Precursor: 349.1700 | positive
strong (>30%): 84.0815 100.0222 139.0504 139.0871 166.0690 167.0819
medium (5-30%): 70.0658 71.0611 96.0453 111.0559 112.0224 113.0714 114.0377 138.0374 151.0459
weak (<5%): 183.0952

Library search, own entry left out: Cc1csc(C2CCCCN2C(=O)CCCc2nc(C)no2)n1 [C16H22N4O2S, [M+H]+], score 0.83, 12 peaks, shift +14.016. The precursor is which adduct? [M+H]+. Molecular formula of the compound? C17H24N4O2S. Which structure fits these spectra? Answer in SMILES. n1c(CC)noc1CCCC(=O)N1CCCCC1c1nc(C)cs1. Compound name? 4-(3-ethyl-1,2,4-oxadiazol-5-yl)-1-[2-(4-methyl-1,3-thiazol-2-yl)piperidin-1-yl]butan-1-one. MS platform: Bruker timsTOF Pro 2. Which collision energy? 40 eV. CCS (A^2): 175.3.
